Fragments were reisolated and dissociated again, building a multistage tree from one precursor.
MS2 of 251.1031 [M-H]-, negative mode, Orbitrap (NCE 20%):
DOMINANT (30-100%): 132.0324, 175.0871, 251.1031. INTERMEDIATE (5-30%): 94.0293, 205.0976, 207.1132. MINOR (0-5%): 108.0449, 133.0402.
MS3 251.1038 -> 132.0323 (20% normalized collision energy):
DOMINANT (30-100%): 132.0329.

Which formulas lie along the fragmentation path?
C12H15N2O4- -(C5H11O3)-> C7H4N2O-
{"formula": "C12H16N2O4", "smiles": "CCCN(CC(=O)O)C(=O)c1cccnc1OC"}
